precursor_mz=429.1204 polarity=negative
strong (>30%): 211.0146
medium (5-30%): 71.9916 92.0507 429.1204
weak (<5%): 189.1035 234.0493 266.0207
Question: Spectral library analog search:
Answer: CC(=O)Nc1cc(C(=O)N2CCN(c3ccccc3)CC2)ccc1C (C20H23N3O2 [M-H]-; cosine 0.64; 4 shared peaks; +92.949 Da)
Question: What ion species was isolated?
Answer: [M-H]-
Question: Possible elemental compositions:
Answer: C21H20F2N4O2S (+0.4 ppm), C20H24F2O6S (+3.5 ppm), C14H21F3N4O8 (-8.1 ppm); 247 CHNOPSFCl formulas within 10 ppm
Question: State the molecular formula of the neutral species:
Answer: C21H20F2N4O2S
Question: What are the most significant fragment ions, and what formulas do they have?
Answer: 266.0207 C11H6F2N3OS-; 211.0146 C9H5F2N2S-; 92.0507 C6H6N-
Question: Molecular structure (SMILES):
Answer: O=C(CNC(C)(C)C(=O)Nc1ccccc1)Nc1nc(-c2ccc(F)c(F)c2)cs1
Question: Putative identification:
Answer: 2-[({[4-(3,4-difluorophenyl)-1,3-thiazol-2-yl]carbamoyl}methyl)amino]-2-methyl-N-phenylpropanamide
Question: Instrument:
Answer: Bruker timsTOF Pro 2
Question: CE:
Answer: stepped 20/40/60 eV
Question: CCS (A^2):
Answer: 200.2
